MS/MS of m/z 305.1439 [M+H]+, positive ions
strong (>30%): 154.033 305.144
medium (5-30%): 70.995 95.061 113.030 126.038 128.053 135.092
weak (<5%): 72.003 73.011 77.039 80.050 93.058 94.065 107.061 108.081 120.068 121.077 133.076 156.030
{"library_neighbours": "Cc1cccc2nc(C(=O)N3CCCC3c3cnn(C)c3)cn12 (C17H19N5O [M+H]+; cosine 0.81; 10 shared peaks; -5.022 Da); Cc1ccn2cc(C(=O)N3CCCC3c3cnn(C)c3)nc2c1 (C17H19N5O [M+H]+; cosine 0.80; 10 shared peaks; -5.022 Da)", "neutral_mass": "304.1358", "formula": "C15H20N4OS", "groups": "amide, pyrrolidine, pyrazole, thiazole", "smiles": "CCc1nc(C)c(C(=O)N2CCCC2c2cnn(C)c2)s1", "instrument": "Bruker timsTOF Pro 2", "collision_energy": "stepped 20/40/60 eV", "ccs": "169.9"}
